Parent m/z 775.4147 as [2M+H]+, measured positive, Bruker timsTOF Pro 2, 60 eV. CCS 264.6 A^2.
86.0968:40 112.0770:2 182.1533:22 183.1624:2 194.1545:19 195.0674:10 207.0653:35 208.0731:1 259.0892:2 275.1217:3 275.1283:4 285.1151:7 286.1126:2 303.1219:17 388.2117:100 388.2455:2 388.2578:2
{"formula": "C22H29NO5", "smiles": "COc1c(C)c2c(c(O)c1CC=C(C)CCC(=O)N1CCCCC1)C(=O)OC2", "name": "7-hydroxy-5-methoxy-4-methyl-6-[3-methyl-6-oxo-6-(piperidin-1-yl)hex-2-en-1-yl]-1,3-dihydro-2-benzofuran-1-one"}
